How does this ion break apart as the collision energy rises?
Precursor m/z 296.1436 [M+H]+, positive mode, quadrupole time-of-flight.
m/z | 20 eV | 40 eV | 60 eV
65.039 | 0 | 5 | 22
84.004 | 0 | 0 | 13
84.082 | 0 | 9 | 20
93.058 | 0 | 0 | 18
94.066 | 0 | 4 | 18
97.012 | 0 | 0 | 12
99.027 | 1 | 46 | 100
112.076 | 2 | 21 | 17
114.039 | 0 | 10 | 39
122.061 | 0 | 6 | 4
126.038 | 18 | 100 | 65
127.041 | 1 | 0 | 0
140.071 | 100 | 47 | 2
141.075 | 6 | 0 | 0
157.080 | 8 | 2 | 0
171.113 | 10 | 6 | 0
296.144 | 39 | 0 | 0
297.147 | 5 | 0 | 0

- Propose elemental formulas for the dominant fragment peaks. 171.113 C8H15N2O2+; 140.071 C7H10NO2+; 126.038 C6H8NS+; 114.039 C5H8NS+; 112.076 C6H10NO+; 97.012 C5H5S+; 94.066 C6H8N+; 93.058 C6H7N+
- What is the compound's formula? C14H21N3O2S
- Translate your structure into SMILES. CCc1cnc(CN(C)C(=O)C2CCN(C)C(=O)C2)s1
